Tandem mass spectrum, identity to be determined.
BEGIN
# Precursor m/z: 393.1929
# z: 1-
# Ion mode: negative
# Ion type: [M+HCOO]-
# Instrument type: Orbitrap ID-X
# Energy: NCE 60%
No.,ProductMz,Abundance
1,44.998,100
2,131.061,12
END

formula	C21H24N4O
smiles	Cn1c(C2CCCCN2C(=O)NCc2ccccc2)nc2ccccc21
